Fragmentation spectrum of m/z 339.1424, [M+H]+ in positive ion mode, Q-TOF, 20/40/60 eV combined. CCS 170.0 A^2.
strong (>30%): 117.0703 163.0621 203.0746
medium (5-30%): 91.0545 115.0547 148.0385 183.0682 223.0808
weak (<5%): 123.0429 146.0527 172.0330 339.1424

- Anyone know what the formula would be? C16H17F3N4O
- Identify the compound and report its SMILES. CN(C(=O)Nc1cn(C)nc1C(F)(F)F)C1CCc2ccccc21
